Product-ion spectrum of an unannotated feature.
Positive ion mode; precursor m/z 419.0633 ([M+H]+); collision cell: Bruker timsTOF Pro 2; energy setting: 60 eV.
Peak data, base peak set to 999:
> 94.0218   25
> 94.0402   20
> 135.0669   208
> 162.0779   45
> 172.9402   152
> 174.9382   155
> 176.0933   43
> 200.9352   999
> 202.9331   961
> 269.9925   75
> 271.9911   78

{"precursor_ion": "C17H17BrFN6O+", "fragments": "200.9352 C7H3BrFO+; 172.9402 C6H3BrF+; 135.0669 C6H7N4+", "formula": "C17H16BrFN6O", "smiles": "n1c(N2CCN(C(=O)c3ccc(Br)cc3F)CC2)ccc2nnc(C)n12"}
